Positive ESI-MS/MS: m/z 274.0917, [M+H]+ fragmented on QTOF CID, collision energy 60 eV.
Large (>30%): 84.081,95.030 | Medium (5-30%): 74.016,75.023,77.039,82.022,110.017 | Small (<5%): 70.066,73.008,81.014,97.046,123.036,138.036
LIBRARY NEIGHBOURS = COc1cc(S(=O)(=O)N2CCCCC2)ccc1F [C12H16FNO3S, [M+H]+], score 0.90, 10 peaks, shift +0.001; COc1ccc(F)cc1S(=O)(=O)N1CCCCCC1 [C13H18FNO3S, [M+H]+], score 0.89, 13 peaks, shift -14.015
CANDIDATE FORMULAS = C12H16FNO3S (+3.4 ppm), C9H14F3NO5 (+7.4 ppm), C7H19N3O4S2 (+10.0 ppm); 26 CHNOPSFCl formulas within 10 ppm
FORMULA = C12H16FNO3S
FRAGMENTS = 95.030 C6H4F+; 84.081 C5H10N+; 75.023 C6H3+
DIAGNOSTIC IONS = 84.081 = tetrahydropyridinium (piperidine type); 77.039 = phenyl
SMILES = COc1ccc(F)cc1S(=O)(=O)N1CCCCC1
